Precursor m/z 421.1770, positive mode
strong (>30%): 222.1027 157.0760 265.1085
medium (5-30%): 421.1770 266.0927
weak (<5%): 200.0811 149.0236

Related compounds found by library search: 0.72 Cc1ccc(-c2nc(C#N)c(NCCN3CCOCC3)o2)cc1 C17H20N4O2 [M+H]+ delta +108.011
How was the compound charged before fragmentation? [M+H]+
Molecular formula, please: C25H20N6O
Ring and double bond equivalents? 19
Which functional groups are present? amide, benzene ring, indole
Structural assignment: Cn1cc(C=NNC(=O)c2nc(-c3ccccc3)n(-c3ccccc3)n2)c2ccccc21
Chemical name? N'-[(1-methyl-1H-indol-3-yl)methylene]-1,5-diphenyl-1H-1,2,4-triazole-3-carbohydrazide
MS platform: Orbitrap ID-X
Which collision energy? NCE 30
